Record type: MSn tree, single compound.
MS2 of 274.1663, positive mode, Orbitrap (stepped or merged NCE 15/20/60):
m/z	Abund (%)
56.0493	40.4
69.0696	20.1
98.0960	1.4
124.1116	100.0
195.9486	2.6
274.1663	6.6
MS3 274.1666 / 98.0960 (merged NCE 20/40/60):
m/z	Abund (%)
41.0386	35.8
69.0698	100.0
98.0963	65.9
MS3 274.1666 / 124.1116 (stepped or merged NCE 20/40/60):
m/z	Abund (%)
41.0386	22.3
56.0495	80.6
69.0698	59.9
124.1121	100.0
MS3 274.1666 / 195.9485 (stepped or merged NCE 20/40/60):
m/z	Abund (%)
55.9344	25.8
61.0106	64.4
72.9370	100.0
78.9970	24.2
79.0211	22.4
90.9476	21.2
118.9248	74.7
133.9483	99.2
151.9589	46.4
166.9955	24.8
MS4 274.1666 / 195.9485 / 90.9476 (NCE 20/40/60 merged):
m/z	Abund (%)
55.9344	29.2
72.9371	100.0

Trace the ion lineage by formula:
C14H20N5O+, minus C8H8N4O gives C6H12N+
C14H20N5O+, minus C6H6N4O gives C8H14N+
Adduct	[M+H]+
Formula	C14H19N5O
Smiles	Cn1ccc(-c2noc(C3CCN3C3CCCC3)n2)n1
